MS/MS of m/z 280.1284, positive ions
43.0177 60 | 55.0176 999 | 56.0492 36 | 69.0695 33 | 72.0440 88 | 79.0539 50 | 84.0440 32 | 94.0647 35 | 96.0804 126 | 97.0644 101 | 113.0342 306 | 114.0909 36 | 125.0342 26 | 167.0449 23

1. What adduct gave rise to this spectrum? [M+H]+
2. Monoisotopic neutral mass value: 279.1219
3. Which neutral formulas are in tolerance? C14H18FN3S (+2.1 ppm), C13H17N3O4 (-2.8 ppm), C13H20ClF2NO (+3.5 ppm), C12H20F2NO2P (+4.1 ppm); 8 CHNOPSFCl formulas within 5 ppm
4. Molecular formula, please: C13H17N3O4
5. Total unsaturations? 7
6. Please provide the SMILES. O=C(CCn1[nH]c(=O)ccc1=O)N1CCC2CC2(O)C1
7. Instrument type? Orbitrap ID-X
8. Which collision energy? NCE 60
